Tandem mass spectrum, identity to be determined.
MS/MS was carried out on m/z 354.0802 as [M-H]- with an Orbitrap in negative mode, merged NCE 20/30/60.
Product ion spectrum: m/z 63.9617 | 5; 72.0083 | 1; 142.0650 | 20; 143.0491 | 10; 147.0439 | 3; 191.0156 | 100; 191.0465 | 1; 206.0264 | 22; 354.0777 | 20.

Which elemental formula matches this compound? C19H17NO4S. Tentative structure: O=C(O)C(Cc1ccccc1)NS(=O)(=O)c1ccc2ccccc2c1.
